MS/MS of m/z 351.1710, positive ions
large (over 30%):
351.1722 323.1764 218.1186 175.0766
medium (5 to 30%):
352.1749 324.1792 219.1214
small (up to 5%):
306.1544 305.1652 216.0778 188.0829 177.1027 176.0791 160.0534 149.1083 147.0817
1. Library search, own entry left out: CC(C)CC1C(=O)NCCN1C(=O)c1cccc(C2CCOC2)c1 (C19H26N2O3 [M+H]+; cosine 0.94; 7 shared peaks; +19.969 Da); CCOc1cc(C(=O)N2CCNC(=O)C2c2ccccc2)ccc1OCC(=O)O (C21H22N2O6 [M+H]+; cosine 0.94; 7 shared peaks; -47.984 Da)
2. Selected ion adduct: [M+H]+
3. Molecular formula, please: C21H22N2O3
4. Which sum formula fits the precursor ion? C21H23N2O3+
5. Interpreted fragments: 323.1764 C20H23N2O2+; 218.1186 C13H16NO2+; 177.1027 C10H13N2O+; 175.0766 C11H11O2+; 149.1083 C9H13N2+; 147.0817 C10H11O+
6. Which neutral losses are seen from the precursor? CO (carbon monoxide) to 323.1764
7. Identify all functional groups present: amide, lactam, methoxy, benzene ring, piperazine
8. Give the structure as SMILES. c1ccccc1C1C(=O)NCCN1C(=O)C1CC1c1ccc(OC)cc1
9. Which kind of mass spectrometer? Bruker timsTOF Pro 2
10. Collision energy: 20 eV
11. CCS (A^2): 186.7
